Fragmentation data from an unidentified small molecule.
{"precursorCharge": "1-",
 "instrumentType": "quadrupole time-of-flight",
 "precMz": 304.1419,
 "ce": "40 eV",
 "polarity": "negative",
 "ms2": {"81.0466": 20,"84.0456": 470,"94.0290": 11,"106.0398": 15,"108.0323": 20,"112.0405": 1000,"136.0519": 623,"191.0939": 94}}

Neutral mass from [M-H]-: 304.1419 + 1.0073 = 305.1492 Da.
18 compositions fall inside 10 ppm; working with C14H19N5O3 (+1.3 ppm; RDBE 8).
What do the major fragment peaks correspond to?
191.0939 C9H11N4O-, loss of C5H7NO2
136.0519 C6H6N3O-, loss of C8H12N2O2
112.0405 C5H6NO2-, loss of C9H12N4O
84.0456 C4H6NO-, loss of C10H12N4O2
These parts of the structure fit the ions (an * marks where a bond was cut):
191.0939 *CN(*)C1CN(C(=O)c2cn[nH]c2C)C1
Everything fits N-methyl-1-[1-(5-methyl-1H-pyrazole-4-carbonyl)azetidin-3-yl]-5-oxopyrrolidine-3-carboxamide, C14H19N5O3, SMILES CNC(=O)C1CC(=O)N(C2CN(C(=O)c3cn[nH]c3C)C2)C1.
